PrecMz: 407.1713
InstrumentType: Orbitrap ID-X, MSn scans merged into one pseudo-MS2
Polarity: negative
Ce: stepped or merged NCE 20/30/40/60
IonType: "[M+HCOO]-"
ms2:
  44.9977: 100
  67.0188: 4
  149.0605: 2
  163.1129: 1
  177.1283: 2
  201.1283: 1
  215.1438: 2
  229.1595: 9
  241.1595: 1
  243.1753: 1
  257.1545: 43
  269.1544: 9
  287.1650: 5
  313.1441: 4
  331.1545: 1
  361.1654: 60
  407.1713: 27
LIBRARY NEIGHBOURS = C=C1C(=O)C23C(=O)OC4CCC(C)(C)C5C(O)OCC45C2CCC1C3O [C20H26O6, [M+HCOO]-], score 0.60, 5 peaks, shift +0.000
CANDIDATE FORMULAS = C11H28FN4O6P (+0.1 ppm), C20H26O6 (+0.4 ppm), C15H27ClN4O4 (+2.8 ppm), C15H26F4O5 (+4.0 ppm); 34 CHNOPSFCl formulas within 5 ppm
FORMULA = C20H26O6
FRAGMENTS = 361.1654 C20H25O6-, 257.1545 C17H21O2-, 44.9977 CHO2-
NEUTRAL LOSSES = CH2O2 (formic acid from the adduct) to 361.1654
NP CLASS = Terpenoids > Diterpenoids
NAME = Nodosin
SMILES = C=C1C(=O)C23CC1CC(O)C2C12COC(O)C1C(C)(C)CCC2OC3=O
REPORTED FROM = Isodon sculponeatus, Isodon japonicus, Isodon nervosus and others
